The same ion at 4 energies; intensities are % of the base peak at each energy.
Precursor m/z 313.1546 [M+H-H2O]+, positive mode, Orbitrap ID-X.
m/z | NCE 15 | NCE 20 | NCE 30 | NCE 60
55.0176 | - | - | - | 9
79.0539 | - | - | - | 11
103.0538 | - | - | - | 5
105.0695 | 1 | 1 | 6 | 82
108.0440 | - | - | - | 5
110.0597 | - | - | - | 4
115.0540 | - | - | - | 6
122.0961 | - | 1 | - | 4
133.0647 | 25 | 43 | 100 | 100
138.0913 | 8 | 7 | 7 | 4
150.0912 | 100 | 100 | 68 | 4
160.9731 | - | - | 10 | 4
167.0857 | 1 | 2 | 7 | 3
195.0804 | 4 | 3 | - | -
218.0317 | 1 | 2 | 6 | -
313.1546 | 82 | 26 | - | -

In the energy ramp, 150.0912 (C9H12NO+) starts as the base peak and 133.0647 (C9H9O+) ends as it.
Question: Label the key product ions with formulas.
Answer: 150.0912 C9H12NO+; 133.0647 C9H9O+; 105.0695 C8H9+; 79.0539 C6H7+
Question: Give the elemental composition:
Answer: C18H22N2O4
Question: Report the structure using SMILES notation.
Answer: c1cc2c(o1)CCCC2(O)CNC(=O)Nc1ccc(OCC)cc1
